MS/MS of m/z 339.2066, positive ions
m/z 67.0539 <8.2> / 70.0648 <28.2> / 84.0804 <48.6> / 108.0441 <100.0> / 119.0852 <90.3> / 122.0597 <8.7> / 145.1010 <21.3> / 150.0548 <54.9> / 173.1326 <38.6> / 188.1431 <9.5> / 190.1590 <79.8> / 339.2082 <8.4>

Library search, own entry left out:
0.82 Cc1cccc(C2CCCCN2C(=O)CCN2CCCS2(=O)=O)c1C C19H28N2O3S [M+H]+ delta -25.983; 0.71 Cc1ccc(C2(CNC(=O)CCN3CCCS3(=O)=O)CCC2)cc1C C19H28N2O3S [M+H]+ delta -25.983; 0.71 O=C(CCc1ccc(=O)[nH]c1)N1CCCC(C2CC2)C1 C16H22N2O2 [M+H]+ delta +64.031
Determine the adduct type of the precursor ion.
[M+H]+
Top-ranked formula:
C21H26N2O2
Class-specific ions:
84.0804 = tetrahydropyridinium (piperidine type)
Total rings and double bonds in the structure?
10
Structural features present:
amide; benzene ring; pyridine; piperidine
Deduced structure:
CCc1ccc(C2CCCN(C(=O)CCc3ccc(=O)[nH]c3)C2)cc1
MS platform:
Orbitrap ID-X
Collision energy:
NCE 45%
